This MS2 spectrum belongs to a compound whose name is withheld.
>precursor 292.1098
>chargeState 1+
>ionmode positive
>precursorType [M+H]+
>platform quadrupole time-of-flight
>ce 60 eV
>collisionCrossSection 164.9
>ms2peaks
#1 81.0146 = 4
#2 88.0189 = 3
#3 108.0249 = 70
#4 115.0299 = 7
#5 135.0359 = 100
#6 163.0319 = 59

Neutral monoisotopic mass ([M+H]+): 292.1098 - 1.0073 = 291.1025 Da
Considering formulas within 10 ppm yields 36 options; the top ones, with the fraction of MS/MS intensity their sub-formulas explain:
C14H14FN3O3 +2.1 ppm, 100%
C12H19FNO4P -3.6 ppm, 100%
C8H15FN7O2P +5.6 ppm, 100%
Candidate C14H14FN3O3 preferred (+2.1 ppm, RDBE 9); candidates such as C12H19FNO4P achieve the same coverage only with more heteroatom kinds.
Identify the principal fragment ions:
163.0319 C8H4FN2O+, loss of C6H11NO2
135.0359 C7H4FN2+, loss of C7H11NO3
Fragment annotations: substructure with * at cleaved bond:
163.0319 *C(=O)c1ccc2[nH]cnc2c1F
135.0359 *c1ccc2[nH]cnc2c1F
These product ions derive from COC(=O)C1(CNC(=O)c2ccc3[nH]cnc3c2F)CC1, molecular formula C14H14FN3O3.
